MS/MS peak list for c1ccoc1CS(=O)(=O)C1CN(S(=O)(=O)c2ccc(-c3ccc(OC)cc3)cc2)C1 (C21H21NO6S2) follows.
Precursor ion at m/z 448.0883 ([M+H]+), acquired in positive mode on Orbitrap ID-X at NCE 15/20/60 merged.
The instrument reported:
above 30% of base peak: m/z 81.0332 [C5H5O+]
5-30%: m/z 53.0386 [C4H5+],183.0805 [C13H11O+]
below 5%: m/z 121.0643,168.0577 [C12H8O+],247.0421 [C13H11O3S+]
